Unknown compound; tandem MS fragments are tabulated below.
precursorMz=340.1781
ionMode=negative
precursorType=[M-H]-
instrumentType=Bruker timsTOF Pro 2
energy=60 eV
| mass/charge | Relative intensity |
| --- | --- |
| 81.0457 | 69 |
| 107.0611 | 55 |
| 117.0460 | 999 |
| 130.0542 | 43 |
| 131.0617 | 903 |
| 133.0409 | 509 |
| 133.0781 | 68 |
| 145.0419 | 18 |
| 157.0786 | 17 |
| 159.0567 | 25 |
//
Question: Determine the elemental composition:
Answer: C18H23N5O2
Question: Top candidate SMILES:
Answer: Cc1cnn(CCNCC(=O)N2c3ccccc3NC(=O)CC2C)c1
